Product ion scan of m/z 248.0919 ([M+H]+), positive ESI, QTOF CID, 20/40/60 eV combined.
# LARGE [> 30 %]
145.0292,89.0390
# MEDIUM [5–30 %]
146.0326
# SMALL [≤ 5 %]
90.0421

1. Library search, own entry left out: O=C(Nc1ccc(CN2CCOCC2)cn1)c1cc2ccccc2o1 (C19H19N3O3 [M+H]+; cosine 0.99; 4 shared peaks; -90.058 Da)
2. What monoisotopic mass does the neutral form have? 247.0845
3. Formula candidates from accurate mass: C5H15ClFN5O3 (-0.5 ppm), C13H13NO4 (+0.7 ppm), C10H14FNO5 (-4.0 ppm), C7H15F2NO6 (-8.6 ppm); 13 CHNOPSFCl formulas within 10 ppm
4. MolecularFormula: C13H13NO4
5. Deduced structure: C(CCNC(=O)c1cc2ccccc2o1)C(=O)O
